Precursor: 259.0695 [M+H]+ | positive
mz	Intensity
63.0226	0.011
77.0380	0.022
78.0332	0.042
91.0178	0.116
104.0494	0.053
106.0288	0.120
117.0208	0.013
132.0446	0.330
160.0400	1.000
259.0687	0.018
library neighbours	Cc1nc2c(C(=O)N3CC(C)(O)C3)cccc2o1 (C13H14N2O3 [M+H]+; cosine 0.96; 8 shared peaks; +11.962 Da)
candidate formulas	C11H9F3N2O2 (+2.4 ppm), C8H11ClN6O2 (-3.8 ppm), C6H12F2N4O3S (+9.3 ppm); 27 CHNOPSFCl formulas within 10 ppm
formula	C11H9F3N2O2
fragments	160.0400 C9H6NO2+, 132.0446 C8H6NO+, 104.0494 C7H6N+
name	2-methyl-N-(2,2,2-trifluoroethyl)-1,3-benzoxazole-4-carboxamide
smiles	Cc1nc2c(C(=O)NCC(F)(F)F)cccc2o1
instrument	Bruker timsTOF Pro 2
collision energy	stepped 20/40/60 eV
ccs	150.5
